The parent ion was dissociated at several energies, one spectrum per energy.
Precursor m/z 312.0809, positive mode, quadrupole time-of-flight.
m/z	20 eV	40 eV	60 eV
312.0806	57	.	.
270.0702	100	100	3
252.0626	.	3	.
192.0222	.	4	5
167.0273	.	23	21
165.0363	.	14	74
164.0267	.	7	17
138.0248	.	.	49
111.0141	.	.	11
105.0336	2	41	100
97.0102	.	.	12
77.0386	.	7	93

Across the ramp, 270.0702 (C14H12N3OS+) is the base peak at the low end and 105.0336 (C7H5O+) at the high end.
ADDUCT	[M+H]+
FRAGMENTS	270.0702 C14H12N3OS+, 164.0267 C7H6N3S+, 105.0336 C7H5O+, 77.0386 C6H5+
FORMULA	C16H13N3O2S
SMILES	CC(=O)Nc1nc2ccc(NC(=O)c3ccccc3)cc2s1
